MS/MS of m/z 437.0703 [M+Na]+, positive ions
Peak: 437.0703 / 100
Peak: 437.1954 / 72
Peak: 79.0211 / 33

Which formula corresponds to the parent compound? C14H13ClF6N6
What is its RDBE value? 8
Instrument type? Orbitrap ID-X
Collision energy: stepped or merged NCE 20/45/60
